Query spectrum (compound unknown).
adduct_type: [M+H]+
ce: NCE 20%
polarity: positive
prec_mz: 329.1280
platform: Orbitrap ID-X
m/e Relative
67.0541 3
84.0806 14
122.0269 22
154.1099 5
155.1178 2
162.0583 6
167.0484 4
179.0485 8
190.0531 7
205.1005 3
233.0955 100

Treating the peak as [M+H]+ leaves a neutral of 329.1280 - 1.0073 = 328.1207 Da.
Candidate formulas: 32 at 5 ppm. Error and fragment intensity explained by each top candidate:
C11H14F2N8O2 -0.2 ppm, 100%
C13H20N4O4S +0.6 ppm, 100%
C8H15F3N8O3 -3.6 ppm, 100%
Fragment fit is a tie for C13H20N4O4S and C11H14F2N8O2. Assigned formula C13H20N4O4S (+0.6 ppm, RDBE 6).
Breaking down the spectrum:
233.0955 C9H17N2O3S+, loss of C4H4N2O
190.0531 C7H12NO3S+, loss of C6H9N3O
179.0485 C5H11N2O3S+, loss of C8H10N2O
122.0269 C3H8NO2S+, loss of C10H13N3O2
84.0806 C5H10N+, loss of C8H11N3O4S; tetrahydropyridinium (piperidine type)
So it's CN(CC(=O)N1CCCC(Oc2cccnn2)C1)S(C)(=O)=O, which fits C13H20N4O4S.
